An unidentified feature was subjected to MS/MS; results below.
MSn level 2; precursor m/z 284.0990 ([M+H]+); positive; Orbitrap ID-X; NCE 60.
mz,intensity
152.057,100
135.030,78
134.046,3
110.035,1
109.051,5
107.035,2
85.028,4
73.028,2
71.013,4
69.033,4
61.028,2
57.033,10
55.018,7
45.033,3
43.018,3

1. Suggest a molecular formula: C10H13N5O5
2. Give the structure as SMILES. C(O)C1OC(n2cnc3c(N)[nH]c(=O)nc32)C(O)C1O
3. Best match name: isoguanosine
4. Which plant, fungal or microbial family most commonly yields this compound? Euphorbiaceae
